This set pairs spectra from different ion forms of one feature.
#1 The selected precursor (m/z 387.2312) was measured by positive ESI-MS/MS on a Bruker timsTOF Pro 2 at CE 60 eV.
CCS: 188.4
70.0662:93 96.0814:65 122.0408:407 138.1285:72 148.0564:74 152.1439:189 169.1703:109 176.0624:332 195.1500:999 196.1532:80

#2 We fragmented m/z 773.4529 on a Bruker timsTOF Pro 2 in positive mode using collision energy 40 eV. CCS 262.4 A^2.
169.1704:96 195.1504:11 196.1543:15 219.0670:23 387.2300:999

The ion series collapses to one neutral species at 386.2239 from 387.2312 as [M+H]+, 386.2228 from 773.4529 as [2M+H]+.
Question: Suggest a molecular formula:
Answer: C20H27FN6O
Question: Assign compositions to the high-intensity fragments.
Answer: from the [M+H]+ precursor, 195.1500 C11H19N2O+; 176.0624 C9H7FN3+; 169.1703 C10H21N2+; 152.1439 C10H18N+; 70.0662 C4H8N+
Question: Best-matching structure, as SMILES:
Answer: CN1CCC(C2CCN(C(=O)NCc3nc(-c4ccc(F)cc4)n[nH]3)C2)CC1
Question: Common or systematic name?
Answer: N-{[3-(4-fluorophenyl)-1H-1,2,4-triazol-5-yl]methyl}-3-(1-methylpiperidin-4-yl)pyrrolidine-1-carboxamide
